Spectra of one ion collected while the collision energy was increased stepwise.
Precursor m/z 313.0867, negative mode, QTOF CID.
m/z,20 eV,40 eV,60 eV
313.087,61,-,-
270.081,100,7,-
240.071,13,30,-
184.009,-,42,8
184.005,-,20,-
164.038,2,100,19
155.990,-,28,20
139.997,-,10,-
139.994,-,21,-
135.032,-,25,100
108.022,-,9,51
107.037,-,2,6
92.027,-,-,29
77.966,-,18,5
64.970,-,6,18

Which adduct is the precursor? [M-H]-
Which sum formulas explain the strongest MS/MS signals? 270.081 C12H16NO4S-; 240.071 C11H14NO3S-; 184.009 C7H6NO3S-; 164.038 C5H10NO3S-; 139.994 C6H4O2S-; 77.966 NO2S-; 64.970 HO2S-
Give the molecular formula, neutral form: C13H18N2O5S
Predicted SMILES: COc1ccc(S(=O)(=O)NCC2CCOC2)cc1C(N)=O
